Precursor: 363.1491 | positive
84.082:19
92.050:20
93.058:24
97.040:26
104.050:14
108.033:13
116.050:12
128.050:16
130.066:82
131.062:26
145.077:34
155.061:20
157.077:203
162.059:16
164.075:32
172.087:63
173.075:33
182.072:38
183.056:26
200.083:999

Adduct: [M+H]+
Neutral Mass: 362.1413
Formula: C17H22N4O3S
Rdbe: 9
Smiles: Cc1nn(-c2ccccc2)cc1NC(=O)N(CCS(C)(=O)=O)C1CC1
Instrument: Bruker timsTOF Pro 2
Collision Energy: 40 eV
Ccs: 188.8
